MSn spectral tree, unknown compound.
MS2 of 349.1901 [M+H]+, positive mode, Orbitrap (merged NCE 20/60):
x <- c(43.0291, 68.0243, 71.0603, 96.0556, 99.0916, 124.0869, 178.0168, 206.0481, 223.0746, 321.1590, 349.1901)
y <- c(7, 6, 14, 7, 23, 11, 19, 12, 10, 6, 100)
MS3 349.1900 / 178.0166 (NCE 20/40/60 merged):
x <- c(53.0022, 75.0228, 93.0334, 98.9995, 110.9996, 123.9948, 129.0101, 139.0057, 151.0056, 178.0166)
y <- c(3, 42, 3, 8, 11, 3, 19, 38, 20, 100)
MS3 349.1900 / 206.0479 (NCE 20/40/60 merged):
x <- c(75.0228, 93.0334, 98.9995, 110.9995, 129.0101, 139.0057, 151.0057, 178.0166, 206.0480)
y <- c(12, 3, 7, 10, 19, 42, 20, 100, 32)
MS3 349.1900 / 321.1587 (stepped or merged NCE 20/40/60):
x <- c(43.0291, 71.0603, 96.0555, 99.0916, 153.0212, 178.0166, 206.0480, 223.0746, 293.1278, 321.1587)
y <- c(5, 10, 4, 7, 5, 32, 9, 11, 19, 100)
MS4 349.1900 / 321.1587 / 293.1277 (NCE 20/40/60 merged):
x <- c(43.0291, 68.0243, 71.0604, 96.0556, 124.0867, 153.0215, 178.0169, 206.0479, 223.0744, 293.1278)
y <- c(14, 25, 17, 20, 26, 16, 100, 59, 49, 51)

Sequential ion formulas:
C17H26ClN6+, minus C2H4 gives C15H22ClN6+, minus C2H4 gives C13H18ClN6+
formula	C17H25ClN6
smiles	CCN(CC)c1nc(Nc2ccc(Cl)cc2)nc(N(CC)CC)n1
